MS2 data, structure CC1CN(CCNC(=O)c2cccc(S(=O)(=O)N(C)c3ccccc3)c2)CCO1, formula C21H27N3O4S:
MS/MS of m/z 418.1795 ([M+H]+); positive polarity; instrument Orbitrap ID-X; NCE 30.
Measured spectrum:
abundant (over 30%): 317.0958 [C16H17N2O3S+]
less abundant (5 to 30%): 102.0912 [C5H12NO+]; 107.0727 [C7H9N+]; 128.1068 [C7H14NO+]; 147.0680 [C9H9NO+]; 418.1797 [C21H28N3O4S+]
low abundance (up to 5%): 248.1522 [C14H20N2O2+]
